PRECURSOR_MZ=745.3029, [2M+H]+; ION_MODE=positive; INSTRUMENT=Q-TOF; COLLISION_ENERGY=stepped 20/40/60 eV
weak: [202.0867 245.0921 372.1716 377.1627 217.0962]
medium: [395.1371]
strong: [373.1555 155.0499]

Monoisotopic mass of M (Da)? 372.1474
Which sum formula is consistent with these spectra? C23H20N2O3
Structure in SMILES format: O=C(c1cccc2ccccc12)N1CCc2c(cccc2N2CCOC2=O)C1
Name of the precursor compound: 3-[2-(naphthalene-1-carbonyl)-1,2,3,4-tetrahydroisoquinolin-5-yl]-1,3-oxazolidin-2-one
